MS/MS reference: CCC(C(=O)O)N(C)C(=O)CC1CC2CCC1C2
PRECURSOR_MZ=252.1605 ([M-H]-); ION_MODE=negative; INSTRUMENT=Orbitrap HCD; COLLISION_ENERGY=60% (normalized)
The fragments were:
strong (>30%): 116.0712 [C5H10NO2-]
medium (5-30%): 135.0810 [C9H11O-] 166.1230 [C10H16NO-]
weak (<5%): 137.0965 [C9H13O-] 165.1277 [C11H17O-]
